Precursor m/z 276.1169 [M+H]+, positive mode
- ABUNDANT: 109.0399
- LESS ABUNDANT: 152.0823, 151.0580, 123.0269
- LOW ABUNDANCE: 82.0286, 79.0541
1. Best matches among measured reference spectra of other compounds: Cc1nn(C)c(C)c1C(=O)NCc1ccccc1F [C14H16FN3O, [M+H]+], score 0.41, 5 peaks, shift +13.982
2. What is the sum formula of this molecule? C14H17N3OS
3. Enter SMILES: Cc1ccc(SCCNC(=O)c2cnn(C)c2)cc1
4. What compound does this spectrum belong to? 1-methyl-N-{2-[(4-methylphenyl)sulfanyl]ethyl}-1H-pyrazole-4-carboxamide
5. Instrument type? Bruker timsTOF Pro 2
6. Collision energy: 20/40/60 eV combined
7. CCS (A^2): 165.3
